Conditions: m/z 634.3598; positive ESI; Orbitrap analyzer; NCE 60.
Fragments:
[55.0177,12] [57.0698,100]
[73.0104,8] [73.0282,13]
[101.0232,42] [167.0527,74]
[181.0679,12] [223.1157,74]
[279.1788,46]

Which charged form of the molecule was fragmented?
[M+NH4]+
Suggest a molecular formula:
C35H52O5S2
Annotated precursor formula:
C35H56NO5S2+
What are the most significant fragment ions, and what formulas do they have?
279.1788 C17H27OS+, 223.1157 C13H19OS+, 181.0679 C10H13OS+, 101.0232 C4H5O3+, 73.0282 C3H5O2+, 73.0104 C3H5S+, 57.0698 C4H9+, 55.0177 C3H3O+
Diagnostic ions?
57.0698 = butyl cation
Chemotaxonomic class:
Benzenoids > Phenol esters
Structure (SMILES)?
CC(C)(Sc1cc(C(C)(C)C)c(O)c(C(C)(C)C)c1)Sc1cc(C(C)(C)C)c(OC(=O)CCC(=O)O)c(C(C)(C)C)c1
What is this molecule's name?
Succinobucol
